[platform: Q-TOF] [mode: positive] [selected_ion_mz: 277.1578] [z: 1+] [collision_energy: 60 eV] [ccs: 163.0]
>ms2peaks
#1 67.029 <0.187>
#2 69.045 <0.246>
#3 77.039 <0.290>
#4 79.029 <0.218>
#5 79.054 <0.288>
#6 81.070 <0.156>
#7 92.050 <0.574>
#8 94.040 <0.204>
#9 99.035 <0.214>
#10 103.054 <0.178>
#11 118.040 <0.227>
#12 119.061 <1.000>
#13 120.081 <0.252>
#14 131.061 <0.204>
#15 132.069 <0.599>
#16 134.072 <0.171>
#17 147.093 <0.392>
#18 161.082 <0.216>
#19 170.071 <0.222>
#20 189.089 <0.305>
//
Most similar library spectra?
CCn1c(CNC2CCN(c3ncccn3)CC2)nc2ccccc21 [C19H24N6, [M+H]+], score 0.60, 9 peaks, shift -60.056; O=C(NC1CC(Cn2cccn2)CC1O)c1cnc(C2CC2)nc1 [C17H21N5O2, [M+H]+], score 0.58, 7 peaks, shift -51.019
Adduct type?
[M+H]+
Deduce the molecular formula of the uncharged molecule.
C13H17FN6
Predicted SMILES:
c1(-n2cccn2)cc(N2CCCC(C)(F)C2)nc(N)n1
Which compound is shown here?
4-(3-fluoro-3-methylpiperidin-1-yl)-6-(1H-pyrazol-1-yl)pyrimidin-2-amine
